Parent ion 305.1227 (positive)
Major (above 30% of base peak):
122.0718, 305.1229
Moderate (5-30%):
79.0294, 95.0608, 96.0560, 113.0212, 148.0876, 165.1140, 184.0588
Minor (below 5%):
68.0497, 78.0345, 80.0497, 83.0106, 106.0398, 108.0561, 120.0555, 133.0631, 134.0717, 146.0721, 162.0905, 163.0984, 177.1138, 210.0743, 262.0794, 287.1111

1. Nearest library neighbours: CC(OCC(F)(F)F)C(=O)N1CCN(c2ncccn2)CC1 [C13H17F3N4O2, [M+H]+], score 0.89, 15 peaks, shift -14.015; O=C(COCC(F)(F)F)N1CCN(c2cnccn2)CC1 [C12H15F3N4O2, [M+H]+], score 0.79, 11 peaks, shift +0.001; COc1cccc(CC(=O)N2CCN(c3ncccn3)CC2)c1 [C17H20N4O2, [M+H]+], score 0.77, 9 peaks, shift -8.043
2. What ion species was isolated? [M+H]+
3. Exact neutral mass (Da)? 304.1147
4. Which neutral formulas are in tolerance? C15H17FN4S (-1.2 ppm), C12H15F3N4O2 (+2.3 ppm), C14H22ClFN2S (-7.2 ppm); 41 CHNOPSFCl formulas within 10 ppm
5. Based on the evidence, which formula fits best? C12H15F3N4O2
6. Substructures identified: amide, piperazine, pyrimidine, trifluoromethyl
7. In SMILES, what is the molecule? O=C(COCC(F)(F)F)N1CCN(c2ncccn2)CC1
8. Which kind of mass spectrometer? Bruker timsTOF Pro 2
9. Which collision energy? 20/40/60 eV combined
10. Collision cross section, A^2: 159.3
